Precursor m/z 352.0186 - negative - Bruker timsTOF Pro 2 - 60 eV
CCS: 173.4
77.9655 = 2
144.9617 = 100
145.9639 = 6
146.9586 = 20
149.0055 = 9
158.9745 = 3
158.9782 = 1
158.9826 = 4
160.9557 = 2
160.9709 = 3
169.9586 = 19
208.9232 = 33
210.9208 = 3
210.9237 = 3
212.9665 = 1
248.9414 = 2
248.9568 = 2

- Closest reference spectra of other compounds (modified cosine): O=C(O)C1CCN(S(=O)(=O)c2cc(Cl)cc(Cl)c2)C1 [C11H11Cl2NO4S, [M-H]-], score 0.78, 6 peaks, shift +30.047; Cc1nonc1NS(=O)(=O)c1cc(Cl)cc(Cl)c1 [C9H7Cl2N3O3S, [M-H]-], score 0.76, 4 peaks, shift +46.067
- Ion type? [M-H]-
- Give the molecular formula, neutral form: C13H17Cl2NO4S
- What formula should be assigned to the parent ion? C13H16Cl2NO4S-
- Which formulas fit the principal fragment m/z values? 208.9232 C6H3Cl2O2S-; 158.9745 C5H3O4S-; 144.9617 C6H3Cl2-
- Sum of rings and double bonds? 5
- Which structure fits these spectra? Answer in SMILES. CCCC(C)(NS(=O)(=O)c1cc(Cl)cc(Cl)c1)C(=O)OC
